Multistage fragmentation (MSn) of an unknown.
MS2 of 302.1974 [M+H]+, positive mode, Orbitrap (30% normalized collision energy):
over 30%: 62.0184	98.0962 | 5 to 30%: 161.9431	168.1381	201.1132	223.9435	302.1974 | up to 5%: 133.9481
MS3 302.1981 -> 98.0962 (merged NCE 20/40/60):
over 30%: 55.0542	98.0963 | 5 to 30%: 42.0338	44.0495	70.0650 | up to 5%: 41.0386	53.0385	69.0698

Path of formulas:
C16H24N5O+ -(C10H12N4O)-> C6H12N+
{"formula": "C16H23N5O", "smiles": "c1cc2c(NC3CCN(CC4CCOC4)CC3)ncnn2c1"}
